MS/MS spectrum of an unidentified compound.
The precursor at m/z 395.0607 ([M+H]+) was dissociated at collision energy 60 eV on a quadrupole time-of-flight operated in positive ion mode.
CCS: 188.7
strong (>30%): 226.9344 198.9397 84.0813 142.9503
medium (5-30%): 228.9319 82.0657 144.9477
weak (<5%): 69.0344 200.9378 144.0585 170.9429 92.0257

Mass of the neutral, [M+H]+ basis: 395.0607 - 1.0073 = 394.0534 Da
Elemental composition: C17H19BrN2O4, +1.5 ppm, RDBE 9.
Major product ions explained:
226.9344 C8H4BrO3+, loss of C9H16N2O
198.9397 C7H4BrO2+, loss of C10H16N2O2
84.0813 C5H10N+, loss of C12H10BrNO4; tetrahydropyridinium (piperidine type)
82.0657 C5H8N+, loss of C12H12BrNO4
69.0344 C4H5O+, loss of C13H15BrN2O3
Structural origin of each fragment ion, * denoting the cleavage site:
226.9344 *C(=O)c1cc(Br)cc(C(=O)O)c1
198.9397 *c1cc(Br)cc(C(=O)O)c1
84.0813 *C1CCN(*)CC1
82.0657 *C1CCN(*)CC1
Here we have 3-bromo-5-[(1-cyclopropanecarbonylpiperidin-4-yl)carbamoyl]benzoic acid, C17H19BrN2O4, whose SMILES is O=C(O)c1cc(Br)cc(C(=O)NC2CCN(C(=O)C3CC3)CC2)c1.
